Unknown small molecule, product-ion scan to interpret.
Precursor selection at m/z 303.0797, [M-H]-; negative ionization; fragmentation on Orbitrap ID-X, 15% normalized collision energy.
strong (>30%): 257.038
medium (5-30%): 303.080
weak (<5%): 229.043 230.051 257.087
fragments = 257.038 C13H9N2O2S-, 230.051 C12H10N2OS-
neutral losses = C2H6O (ethanol) to 257.038
formula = C15H16N2O3S
rdbe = 9
groups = ester, thioether, benzene ring, pyrimidine
smiles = CCOC(=O)C(Sc1nc(=O)cc(C)[nH]1)c1ccccc1
name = ETHYL 2-[(4-HYDROXY-6-METHYLPYRIMIDIN-2-YL)SULFANYL]-2-PHENYLACETATE
